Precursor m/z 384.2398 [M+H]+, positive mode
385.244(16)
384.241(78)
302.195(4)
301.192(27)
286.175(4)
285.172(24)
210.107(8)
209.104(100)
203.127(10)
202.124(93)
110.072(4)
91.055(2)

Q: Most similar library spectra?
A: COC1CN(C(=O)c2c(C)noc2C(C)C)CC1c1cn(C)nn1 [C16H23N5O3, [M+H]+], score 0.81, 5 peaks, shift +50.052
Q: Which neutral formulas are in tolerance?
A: C21H29N5O2 (+1.0 ppm), C15H35Cl2N7 (-1.5 ppm), C20H34ClN3O2 (-3.7 ppm), C18H30F5N3 (-9.0 ppm); 34 CHNOPSFCl formulas within 10 ppm
Q: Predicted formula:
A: C21H29N5O2
Q: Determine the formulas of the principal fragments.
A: 301.192 C18H25N2O2+, 209.104 C9H13N4O2+, 202.124 C13H16NO+, 110.072 C5H8N3+
Q: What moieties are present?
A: methoxy; urea; benzene ring; piperidine; pyrrolidine
Q: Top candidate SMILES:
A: COC1CC(c2nncn2C)N(C(=O)N2CCC(Cc3ccccc3)CC2)C1
Q: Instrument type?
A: Bruker timsTOF Pro 2
Q: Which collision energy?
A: 20 eV
Q: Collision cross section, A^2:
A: 198.4
